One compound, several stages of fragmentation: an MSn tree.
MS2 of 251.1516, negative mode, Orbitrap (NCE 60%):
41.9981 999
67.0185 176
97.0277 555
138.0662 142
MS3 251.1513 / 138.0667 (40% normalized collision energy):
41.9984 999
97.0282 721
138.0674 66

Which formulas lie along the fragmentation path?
C12H19N4O2-, minus C6H11NO gives C6H8N3O-
Adduct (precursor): [M-H]-. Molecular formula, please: C12H20N4O2. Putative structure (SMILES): c1(=O)[nH]nc2n1CCC(C(=O)NCCC(C)C)C2.
